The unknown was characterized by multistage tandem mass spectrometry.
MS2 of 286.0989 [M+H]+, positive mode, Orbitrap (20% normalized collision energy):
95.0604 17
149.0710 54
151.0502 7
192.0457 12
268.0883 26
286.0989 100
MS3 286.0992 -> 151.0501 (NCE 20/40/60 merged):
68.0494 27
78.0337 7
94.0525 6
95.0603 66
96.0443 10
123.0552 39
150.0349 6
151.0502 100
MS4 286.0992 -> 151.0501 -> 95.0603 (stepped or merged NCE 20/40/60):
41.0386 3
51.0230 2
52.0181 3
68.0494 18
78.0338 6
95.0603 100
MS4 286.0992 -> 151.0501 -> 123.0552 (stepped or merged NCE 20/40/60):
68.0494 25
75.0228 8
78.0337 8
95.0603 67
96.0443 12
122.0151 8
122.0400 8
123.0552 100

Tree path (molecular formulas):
C15H13FN3O2+ -(C8H6FN)-> C7H7N2O2+ -(C2O2)-> C5H7N2+
C15H13FN3O2+ -(C8H6FN)-> C7H7N2O2+ -(CO)-> C6H7N2O+
1. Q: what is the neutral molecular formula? C15H12FN3O2
2. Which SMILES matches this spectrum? O=C(Nc1cccnc1)C1CC(c2ccc(F)cc2)=NO1
